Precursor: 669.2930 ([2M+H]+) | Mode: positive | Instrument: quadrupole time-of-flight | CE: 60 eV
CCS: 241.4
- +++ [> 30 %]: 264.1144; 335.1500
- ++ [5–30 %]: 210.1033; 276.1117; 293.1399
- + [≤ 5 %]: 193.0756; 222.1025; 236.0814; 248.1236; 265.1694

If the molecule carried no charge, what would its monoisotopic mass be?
334.1430
Empirical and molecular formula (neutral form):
C19H18N4O2
Formula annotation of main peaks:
335.1500 C19H19N4O2+; 293.1399 C17H17N4O+; 276.1117 C17H14N3O+; 264.1144 C16H14N3O+; 210.1033 C13H12N3+
Annotated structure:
c1ccc2[nH]c(-c3cccc(NC(=O)C4CN(C(C)=O)C4)c3)nc2c1
